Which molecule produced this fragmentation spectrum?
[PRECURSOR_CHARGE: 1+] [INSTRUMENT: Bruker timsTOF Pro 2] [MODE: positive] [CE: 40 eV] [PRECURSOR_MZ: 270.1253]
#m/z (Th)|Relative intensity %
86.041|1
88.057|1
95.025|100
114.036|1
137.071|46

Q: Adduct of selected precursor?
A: [M+H]+
Q: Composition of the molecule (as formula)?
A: C12H16FN3O3
Q: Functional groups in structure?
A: carboxylic acid, amide, pyrrolidine, pyrazole
Q: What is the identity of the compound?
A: 3-fluoro-1-(1-propyl-1H-pyrazole-4-carbonyl)pyrrolidine-3-carboxylic acid
Q: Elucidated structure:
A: CCCn1cc(C(=O)N2CCC(F)(C(=O)O)C2)cn1
